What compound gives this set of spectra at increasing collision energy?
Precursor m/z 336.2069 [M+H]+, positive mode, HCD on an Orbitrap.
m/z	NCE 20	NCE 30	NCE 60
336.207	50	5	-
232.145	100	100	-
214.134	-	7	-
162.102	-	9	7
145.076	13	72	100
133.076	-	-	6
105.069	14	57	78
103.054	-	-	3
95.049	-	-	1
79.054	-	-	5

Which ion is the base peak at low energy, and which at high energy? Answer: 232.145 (C13H18N3O+) and 145.076 (C9H9N2+), respectively.
Key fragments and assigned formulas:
232.145 C13H18N3O+, 145.076 C9H9N2+, 105.069 C8H9+
Write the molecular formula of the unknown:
C21H25N3O
Give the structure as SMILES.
CC(C)C(=O)NCCc1nc2ccccc2n1C(C)c1ccccc1
